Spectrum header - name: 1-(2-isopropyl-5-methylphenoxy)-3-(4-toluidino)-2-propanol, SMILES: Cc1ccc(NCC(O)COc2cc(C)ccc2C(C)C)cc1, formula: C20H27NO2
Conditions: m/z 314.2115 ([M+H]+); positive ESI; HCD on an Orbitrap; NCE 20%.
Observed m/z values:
120.0806 <0.275> 146.0963 <0.151> 147.0804 <0.091> 163.1117 <0.021> 164.1069 <0.090> 189.1273 <0.287> 314.2115 <1.000>
